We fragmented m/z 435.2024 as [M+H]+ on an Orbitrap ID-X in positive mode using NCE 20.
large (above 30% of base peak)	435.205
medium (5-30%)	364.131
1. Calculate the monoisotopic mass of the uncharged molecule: 434.1954
2. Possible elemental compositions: C24H26N4O4 (-0.6 ppm), C23H34Cl2F2O (-0.8 ppm), C16H28ClFN8O3 (-1.3 ppm); 79 CHNOPSFCl formulas within 5 ppm
3. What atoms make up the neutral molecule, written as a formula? C24H26N4O4
4. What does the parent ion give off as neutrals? C4H9N (pyrrolidine) to 364.131
5. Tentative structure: COC(=O)c1ccc(C(=O)NCc2nn(CCN3CCCC3)c(=O)c3ccccc23)cc1
